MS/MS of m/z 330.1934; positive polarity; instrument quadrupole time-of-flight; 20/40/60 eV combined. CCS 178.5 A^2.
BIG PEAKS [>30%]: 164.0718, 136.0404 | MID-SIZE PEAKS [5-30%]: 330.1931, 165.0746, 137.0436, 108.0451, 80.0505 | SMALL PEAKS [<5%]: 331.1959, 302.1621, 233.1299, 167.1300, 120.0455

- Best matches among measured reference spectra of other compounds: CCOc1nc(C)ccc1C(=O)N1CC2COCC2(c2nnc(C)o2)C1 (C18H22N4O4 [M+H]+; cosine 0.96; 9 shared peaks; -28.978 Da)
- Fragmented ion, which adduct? [M+H]+
- Formula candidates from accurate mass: C12H26F3N5S (+0.1 ppm), C17H23N5O2 (+2.9 ppm), C11H25F2N5O4 (-4.1 ppm), C11H28ClN5O4 (+9.5 ppm); 25 CHNOPSFCl formulas within 10 ppm
- Molecular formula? C17H23N5O2
- Precursor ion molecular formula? C17H24N5O2+
- Proposed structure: C(=O)(c1ccc(C)nc1OCC)N1CCCC(Cn2cncn2)C1
